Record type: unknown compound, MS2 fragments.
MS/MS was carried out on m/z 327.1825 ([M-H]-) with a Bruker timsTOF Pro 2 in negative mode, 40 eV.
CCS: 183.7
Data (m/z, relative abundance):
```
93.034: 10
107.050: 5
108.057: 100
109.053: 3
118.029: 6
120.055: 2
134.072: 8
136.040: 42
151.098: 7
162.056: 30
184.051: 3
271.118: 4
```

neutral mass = 328.1899
formula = C18H24N4O2
rdbe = 9
smiles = CCC(C)Oc1ccccc1C(=O)N1CCN(c2ncc[nH]2)CC1
